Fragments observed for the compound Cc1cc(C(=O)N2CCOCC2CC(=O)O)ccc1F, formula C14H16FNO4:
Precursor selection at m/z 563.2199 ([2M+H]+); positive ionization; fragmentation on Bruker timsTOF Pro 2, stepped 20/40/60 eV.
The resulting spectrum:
- High (> 30 %): 282.1140 [C14H17FNO4+],137.0402 [C8H6FO+]
- Mid (5–30 %): 128.0689 [C6H10NO2+],86.0976 [C5H12N+]
- Low (≤ 5 %): 109.0430 [C7H6F+]
